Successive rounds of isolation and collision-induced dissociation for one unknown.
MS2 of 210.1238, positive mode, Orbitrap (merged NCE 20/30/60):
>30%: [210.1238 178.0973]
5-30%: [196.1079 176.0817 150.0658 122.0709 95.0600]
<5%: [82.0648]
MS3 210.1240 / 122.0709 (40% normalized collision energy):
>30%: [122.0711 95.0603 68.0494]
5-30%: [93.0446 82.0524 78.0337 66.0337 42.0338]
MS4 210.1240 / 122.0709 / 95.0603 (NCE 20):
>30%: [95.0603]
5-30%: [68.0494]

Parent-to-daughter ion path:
C10H16N3O2+, minus C4H8O2 gives C6H8N3+, minus CHN gives C5H7N2+
adduct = [M+H]+
formula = C10H15N3O2
smiles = COC(=O)c1cnc(C2CCNCC2)[nH]1
